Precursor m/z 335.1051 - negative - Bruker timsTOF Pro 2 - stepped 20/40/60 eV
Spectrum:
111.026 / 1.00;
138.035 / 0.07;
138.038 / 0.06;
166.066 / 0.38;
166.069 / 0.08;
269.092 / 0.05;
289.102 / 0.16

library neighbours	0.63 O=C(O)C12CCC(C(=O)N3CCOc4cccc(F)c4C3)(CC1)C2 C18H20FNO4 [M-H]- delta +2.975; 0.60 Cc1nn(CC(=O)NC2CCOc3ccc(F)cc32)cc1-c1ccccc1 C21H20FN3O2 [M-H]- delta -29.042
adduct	[M+HCOO]-
formula	C15H15FN2O3
name	1-(6-fluoro-3,4-dihydro-2H-1-benzopyran-4-yl)-3-[(furan-3-yl)methyl]urea
smiles	O=C(NCc1ccoc1)NC1CCOc2ccc(F)cc21
